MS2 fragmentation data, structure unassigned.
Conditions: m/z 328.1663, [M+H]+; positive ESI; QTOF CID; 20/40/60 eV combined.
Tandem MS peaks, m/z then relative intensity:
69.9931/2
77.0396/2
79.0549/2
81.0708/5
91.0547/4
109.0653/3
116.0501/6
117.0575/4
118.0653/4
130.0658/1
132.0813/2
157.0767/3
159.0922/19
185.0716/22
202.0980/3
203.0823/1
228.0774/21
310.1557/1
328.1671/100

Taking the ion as [M+H]+, the neutral mass is 328.1663 - 1.0073 = 327.1590 Da.
36 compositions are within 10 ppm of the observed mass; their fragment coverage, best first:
C18H21N3O3 +2.2 ppm, 92%
C9H23FN7O3P +1.9 ppm, 78%
C11H18FN9O2 +7.0 ppm, 71%
Highest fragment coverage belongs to C18H21N3O3, which deviates by +2.2 ppm and has RDBE 10.
Breaking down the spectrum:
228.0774 C12H10N3O2+, loss of C6H12O
185.0716 C11H9N2O+, loss of C7H13NO2
159.0922 C10H11N2+, loss of C8H11NO3
91.0547 C7H7+, loss of C11H15N3O3
81.0708 C6H9+, loss of C12H13N3O3
The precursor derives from rac-(1R,2S)-2-(1-methyl-3-phenyl-1H-pyrazole-5-amido)cyclohexane-1-carboxylic acid (C18H21N3O3), SMILES Cn1nc(-c2ccccc2)cc1C(=O)NC1CCCCC1C(=O)O.
